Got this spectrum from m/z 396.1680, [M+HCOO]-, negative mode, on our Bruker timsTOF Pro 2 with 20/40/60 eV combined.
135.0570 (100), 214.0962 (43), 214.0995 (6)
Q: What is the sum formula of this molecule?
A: C19H21N5O2
Q: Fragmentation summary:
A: 214.0995 C12H12N3O-, 135.0570 C7H7N2O-
Q: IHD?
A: 12
Q: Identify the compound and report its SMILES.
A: Cc1c(C(=O)NC2CC(O)C2n2cccn2)cnn1Cc1ccccc1
